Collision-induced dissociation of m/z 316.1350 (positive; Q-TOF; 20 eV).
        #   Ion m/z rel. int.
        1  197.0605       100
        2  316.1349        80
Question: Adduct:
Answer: [M+H]+
Question: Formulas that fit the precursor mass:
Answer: C12H26ClNO4S (+2.0 ppm), C18H18FNO3 (+2.1 ppm), C15H23Cl2N3 (+2.6 ppm), C10H23ClFN5OS (-5.9 ppm), C11H15F2N7O2 (+7.0 ppm); 42 CHNOPSFCl formulas within 10 ppm
Question: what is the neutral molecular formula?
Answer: C18H18FNO3
Question: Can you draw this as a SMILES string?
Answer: O=C(c1ccccc1Oc1ccccc1)N1CCC(F)(CO)C1
